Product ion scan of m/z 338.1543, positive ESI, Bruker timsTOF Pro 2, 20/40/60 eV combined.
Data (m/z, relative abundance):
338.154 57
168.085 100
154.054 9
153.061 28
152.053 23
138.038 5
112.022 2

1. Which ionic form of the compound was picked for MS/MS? [M+H]+
2. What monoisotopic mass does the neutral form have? 337.1460
3. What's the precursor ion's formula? C16H24N3O3S+
4. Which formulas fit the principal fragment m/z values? 168.085 C9H14NS+, 153.061 C8H11NS+, 152.053 C8H10NS+, 138.038 C7H8NS+
5. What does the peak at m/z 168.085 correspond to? C9H14NS+
6. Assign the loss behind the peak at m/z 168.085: C7H10N2O3
7. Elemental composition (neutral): C16H23N3O3S
8. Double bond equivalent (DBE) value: 7
9. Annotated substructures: amide, imide, thiazole
10. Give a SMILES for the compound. O=C(CCN1C(=O)CCC1=O)NC(C)c1nc(C(C)(C)C)cs1
11. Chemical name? N-[1-(4-tert-butyl-1,3-thiazol-2-yl)ethyl]-3-(2,5-dioxopyrrolidin-1-yl)propanamide
